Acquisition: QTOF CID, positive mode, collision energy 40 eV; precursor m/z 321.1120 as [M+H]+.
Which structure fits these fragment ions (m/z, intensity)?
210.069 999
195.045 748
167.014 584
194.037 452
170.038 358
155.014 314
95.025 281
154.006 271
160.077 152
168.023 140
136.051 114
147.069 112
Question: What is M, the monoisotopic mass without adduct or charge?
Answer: 320.1040
Question: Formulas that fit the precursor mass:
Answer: C15H17ClN4O2 (+2.2 ppm), C7H22Cl2N8S (-5.6 ppm), C18H13FN4O (-8.2 ppm); 70 CHNOPSFCl formulas within 10 ppm
Question: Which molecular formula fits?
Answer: C15H17ClN4O2
Question: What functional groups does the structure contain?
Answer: amide; methoxy; aniline nitrogen; benzene ring; pyrrolidine; pyrazole; aryl chloride
Question: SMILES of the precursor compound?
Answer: COc1ccc(Cl)cc1N1CCC(NC(=O)c2cc[nH]n2)C1
